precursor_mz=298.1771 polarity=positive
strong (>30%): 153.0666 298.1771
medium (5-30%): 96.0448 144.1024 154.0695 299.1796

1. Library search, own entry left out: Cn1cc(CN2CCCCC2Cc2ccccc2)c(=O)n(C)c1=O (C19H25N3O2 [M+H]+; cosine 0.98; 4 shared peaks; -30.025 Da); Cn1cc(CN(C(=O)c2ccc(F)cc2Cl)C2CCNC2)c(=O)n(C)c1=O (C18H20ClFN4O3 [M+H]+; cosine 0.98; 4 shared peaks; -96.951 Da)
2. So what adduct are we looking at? [M+H]+
3. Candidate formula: C14H23N3O4
4. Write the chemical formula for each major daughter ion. 153.0666 C7H9N2O2+; 144.1024 C7H14NO2+; 96.0448 C5H6NO+
5. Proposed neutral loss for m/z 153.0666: C7H15NO2
6. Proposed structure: COCC1CC(OC)CN1Cc1cn(C)c(=O)n(C)c1=O
7. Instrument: Bruker timsTOF Pro 2
8. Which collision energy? 20 eV
9. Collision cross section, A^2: 167.1
